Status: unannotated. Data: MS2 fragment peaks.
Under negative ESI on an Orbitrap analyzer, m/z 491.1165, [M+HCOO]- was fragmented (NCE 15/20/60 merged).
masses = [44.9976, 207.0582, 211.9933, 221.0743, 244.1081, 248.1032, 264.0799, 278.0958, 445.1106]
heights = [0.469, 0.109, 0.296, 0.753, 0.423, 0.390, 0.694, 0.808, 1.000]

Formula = C21H23ClN4O3S
Smiles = C(=O)(CSc1c(CCC)cnc2c1c(=O)n(C)c(=O)n2C)NCc1ccccc1Cl
